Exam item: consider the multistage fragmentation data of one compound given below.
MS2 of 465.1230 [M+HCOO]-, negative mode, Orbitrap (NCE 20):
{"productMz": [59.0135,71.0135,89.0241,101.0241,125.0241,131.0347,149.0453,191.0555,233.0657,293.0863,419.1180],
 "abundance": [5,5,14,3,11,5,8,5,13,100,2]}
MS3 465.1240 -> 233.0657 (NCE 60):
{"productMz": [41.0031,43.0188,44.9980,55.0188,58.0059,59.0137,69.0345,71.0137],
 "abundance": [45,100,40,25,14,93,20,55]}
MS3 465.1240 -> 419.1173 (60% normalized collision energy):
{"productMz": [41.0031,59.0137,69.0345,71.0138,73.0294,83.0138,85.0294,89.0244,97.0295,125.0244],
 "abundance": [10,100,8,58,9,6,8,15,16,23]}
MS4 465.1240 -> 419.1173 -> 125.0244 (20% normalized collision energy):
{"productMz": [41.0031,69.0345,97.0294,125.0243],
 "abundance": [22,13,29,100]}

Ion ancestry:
C18H25O14- -(C9H12O7)-> C9H13O7-
C18H25O14- -(CH2O2)-> C17H23O12- -(C11H18O9)-> C6H5O3-
1. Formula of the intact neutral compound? C17H24O12
2. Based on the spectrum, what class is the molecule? Organic oxygen compounds > Organooxygen compounds > Carbohydrates and carbohydrate conjugates
3. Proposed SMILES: C1(OCC2OC(Oc3c(C)occc3=O)C(O)C(O)C2O)OCC(O)(CO)C1O
